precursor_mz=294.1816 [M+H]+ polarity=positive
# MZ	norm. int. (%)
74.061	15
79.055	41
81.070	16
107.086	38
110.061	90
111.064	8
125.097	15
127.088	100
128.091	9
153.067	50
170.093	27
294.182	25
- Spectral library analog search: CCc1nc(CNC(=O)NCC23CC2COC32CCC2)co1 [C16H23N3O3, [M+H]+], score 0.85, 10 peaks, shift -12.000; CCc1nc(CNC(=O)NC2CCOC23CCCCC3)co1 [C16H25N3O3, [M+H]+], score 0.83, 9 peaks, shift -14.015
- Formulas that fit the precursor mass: C15H23N3O3 (+1.3 ppm), C13H25F2N3S (+2.0 ppm), C8H20FN9O2 (+6.6 ppm), C15H23F4N (-8.0 ppm); 13 CHNOPSFCl formulas within 10 ppm
- Formula: C15H23N3O3
- Tentative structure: Cc1nc(CNC(=O)NC2CCOC(C3CC3)C2)oc1C
- What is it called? 1-(2-cyclopropyloxan-4-yl)-3-[(4,5-dimethyl-1,3-oxazol-2-yl)methyl]urea
- Which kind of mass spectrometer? Bruker timsTOF Pro 2
- CE: 20 eV
- Collision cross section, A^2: 178.1
